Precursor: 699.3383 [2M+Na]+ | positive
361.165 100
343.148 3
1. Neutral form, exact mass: 338.1743
2. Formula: C19H22N4O2
3. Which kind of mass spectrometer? Bruker timsTOF Pro 2
4. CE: stepped 20/40/60 eV
5. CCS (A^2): 249.8
